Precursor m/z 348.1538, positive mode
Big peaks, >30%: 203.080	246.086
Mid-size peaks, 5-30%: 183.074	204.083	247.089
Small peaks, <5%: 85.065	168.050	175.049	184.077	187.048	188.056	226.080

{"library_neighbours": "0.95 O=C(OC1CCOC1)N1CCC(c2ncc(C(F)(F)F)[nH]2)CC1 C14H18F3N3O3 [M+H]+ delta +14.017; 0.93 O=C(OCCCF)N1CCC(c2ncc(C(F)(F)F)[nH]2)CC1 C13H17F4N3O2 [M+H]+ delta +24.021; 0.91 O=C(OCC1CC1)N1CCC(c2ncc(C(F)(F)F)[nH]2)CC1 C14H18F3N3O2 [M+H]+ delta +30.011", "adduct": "[M+H]+", "neutral_mass": "347.1457", "candidate_formulas": "C11H26ClN3O7 (+1.7 ppm), C15H20F3N3O3 (+2.4 ppm), C13H17N9O3 (+3.1 ppm), C17H27ClFNOS (-6.0 ppm), C14H28ClF2NO2S (-9.2 ppm); 62 CHNOPSFCl formulas within 10 ppm", "formula": "C15H20F3N3O3", "fragments": "246.086 C10H11F3N3O+; 203.080 C9H10F3N2+; 175.049 C7H6F3N2+", "smiles": "O=C(OCC1CCCO1)N1CCC(c2ncc(C(F)(F)F)[nH]2)CC1", "instrument": "Bruker timsTOF Pro 2", "collision_energy": "40 eV", "ccs": "170.2"}
